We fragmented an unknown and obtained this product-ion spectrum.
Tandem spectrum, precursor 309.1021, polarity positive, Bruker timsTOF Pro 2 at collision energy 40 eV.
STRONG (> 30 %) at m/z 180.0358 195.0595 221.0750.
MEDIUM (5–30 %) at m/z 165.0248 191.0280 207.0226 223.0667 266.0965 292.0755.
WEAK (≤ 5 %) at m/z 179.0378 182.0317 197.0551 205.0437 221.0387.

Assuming [M+H]+, subtracting the adduct gives 309.1021 - 1.0073 = 308.0948 Da for the neutral.
Note: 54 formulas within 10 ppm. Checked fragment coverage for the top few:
C8H19F2N2O6P -0.2 ppm, 92%
C13H16N4O3S +1.7 ppm, 97%
C11H18FN2O5P +3.5 ppm, 92%
C8H17ClN8OS +4.4 ppm, 97%
Tie-break: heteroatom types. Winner C13H16N4O3S (+1.7 ppm, RDBE 8); runner-up C8H17ClN8OS needs more element kinds.
MS2 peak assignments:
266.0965 C12H16N3O2S+, loss of isocyanic acid (CHNO)
221.0750 C11H13N2OS+, loss of C2H4N2O2
207.0226 C9H7N2O2S+, loss of C4H10N2O
195.0595 C9H11N2OS+, loss of C4H6N2O2
180.0358 C8H8N2OS+, loss of C5H9N2O2
These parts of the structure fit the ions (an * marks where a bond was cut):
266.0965 *NC(C)C(=O)Nc1cc2sc(C)nc2cc1OC
221.0750 *c1cc2nc(C)sc2cc1NC(=O)C(*)C
195.0595 *Nc1cc2sc(C)nc2cc1OC
The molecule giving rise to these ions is COc1cc2nc(C)sc2cc1NC(=O)C(C)NC(N)=O (C13H16N4O3S).
